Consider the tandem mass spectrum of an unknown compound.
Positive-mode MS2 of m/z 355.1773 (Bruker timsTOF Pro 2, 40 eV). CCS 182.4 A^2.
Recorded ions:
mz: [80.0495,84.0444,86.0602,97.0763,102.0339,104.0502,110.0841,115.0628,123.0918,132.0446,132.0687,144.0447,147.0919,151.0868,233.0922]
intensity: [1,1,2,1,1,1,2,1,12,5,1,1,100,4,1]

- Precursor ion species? [M+H]+
- Computed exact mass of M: 354.1692
- What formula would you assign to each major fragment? 147.0919 C9H11N2+, 132.0446 C8H6NO+, 123.0918 C7H11N2+
- Note: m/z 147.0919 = C9H11N2+
- What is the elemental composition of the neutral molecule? C19H22N4O3
- Propose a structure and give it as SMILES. COC1CC(c2nc(C)c(C)[nH]2)N(C(=O)COc2ccc(C#N)cc2)C1
